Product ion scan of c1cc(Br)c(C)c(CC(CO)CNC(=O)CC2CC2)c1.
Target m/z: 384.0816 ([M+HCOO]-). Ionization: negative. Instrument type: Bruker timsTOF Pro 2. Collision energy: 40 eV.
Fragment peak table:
| M/Z | RA | annotation |
| :--- | :--- | :--- |
| 78.9179 | 100 | Br- |
| 98.0597 | 63 | C5H8NO- |
| 338.0754 | 61 | C16H21BrNO2- |
CCS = 199.5
